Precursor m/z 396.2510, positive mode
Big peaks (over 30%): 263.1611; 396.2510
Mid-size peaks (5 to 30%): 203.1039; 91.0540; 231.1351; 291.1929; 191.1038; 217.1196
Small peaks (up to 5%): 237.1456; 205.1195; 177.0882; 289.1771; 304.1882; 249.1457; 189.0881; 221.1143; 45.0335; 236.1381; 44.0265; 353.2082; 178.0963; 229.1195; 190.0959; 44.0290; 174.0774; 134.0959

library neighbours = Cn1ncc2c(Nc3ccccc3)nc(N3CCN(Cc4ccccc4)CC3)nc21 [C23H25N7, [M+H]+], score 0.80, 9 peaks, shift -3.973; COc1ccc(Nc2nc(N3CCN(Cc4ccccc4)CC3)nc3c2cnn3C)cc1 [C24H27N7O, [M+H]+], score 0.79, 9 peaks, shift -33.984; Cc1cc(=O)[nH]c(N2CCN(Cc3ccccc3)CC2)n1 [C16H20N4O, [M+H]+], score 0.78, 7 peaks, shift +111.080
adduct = [M+H]+
neutral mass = 395.2434
formula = C21H29N7O
fragments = 291.1929 C14H23N6O+, 263.1611 C12H19N6O+, 237.1456 C10H17N6O+, 231.1351 C11H15N6+, 217.1196 C10H13N6+, 203.1039 C9H11N6+, 191.1038 C8H11N6+, 91.0540 C7H7+
smiles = COCCCNc1nc(N2CCN(Cc3ccccc3)CC2)nc2c1cnn2C
instrument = Orbitrap ID-X
collision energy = NCE 20/30/45/60 merged
